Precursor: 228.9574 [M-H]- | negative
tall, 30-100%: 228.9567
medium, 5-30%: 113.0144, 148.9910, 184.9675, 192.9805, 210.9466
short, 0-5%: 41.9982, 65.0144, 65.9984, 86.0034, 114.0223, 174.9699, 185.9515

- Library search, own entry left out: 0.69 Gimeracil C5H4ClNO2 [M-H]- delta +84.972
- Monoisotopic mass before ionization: 229.9650
- Formulas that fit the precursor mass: C8H4Cl2N2O2 (-1.3 ppm), C6ClFN4O3 (+1.7 ppm), C6H8ClFO2S2 (+3.7 ppm); 7 CHNOPSFCl formulas within 5 ppm
- Formula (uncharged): C8H4Cl2N2O2
- Structure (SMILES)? c1(Cl)ccc2c(N=O)c(O)[nH]c2c1Cl
- Instrument: Orbitrap ID-X, MSn scans merged into one pseudo-MS2
- Collision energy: merged NCE 20/30/40/60
